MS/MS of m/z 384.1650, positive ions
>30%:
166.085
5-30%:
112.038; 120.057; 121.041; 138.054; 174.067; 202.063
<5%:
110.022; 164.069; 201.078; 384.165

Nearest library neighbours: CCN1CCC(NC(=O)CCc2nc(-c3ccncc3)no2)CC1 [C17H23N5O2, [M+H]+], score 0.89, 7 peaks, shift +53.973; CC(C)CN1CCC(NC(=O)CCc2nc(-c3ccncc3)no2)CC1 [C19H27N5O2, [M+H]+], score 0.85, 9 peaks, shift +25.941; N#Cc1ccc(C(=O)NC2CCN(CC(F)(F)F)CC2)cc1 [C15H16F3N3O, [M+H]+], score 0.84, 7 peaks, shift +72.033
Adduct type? [M+H]+
Monoisotopic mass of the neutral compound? 383.1569
Which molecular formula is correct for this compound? C17H20F3N5O2
Identify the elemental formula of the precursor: C17H21F3N5O2+
Output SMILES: O=C(CCc1nc(-c2ccncc2)no1)NC1CCN(CC(F)(F)F)CC1
Which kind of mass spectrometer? Bruker timsTOF Pro 2
CE: 40 eV
CCS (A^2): 183.3
